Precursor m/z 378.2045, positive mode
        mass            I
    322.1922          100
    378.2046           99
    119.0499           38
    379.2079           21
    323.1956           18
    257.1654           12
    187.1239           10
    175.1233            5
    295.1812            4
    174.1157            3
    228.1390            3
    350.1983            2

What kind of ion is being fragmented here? [M+H]+. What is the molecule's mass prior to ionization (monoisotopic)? 377.1964. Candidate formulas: C17H32FN3OS2 (+0.4 ppm), C20H23N7O (+2.2 ppm), C18H33FNO2PS (+4.9 ppm), C19H30F3NOS (-7.4 ppm), C20H28FN3OS (+9.3 ppm); 53 CHNOPSFCl formulas within 10 ppm. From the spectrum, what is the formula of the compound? C20H23N7O. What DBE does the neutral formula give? 13. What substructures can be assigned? amide, benzene ring, pyrrolidine. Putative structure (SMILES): Cc1ccccc1C(=O)NCC12CCCC1CN(c1ccc3nnnn3n1)C2. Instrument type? Bruker timsTOF Pro 2. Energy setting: 20 eV. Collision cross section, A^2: 189.1.
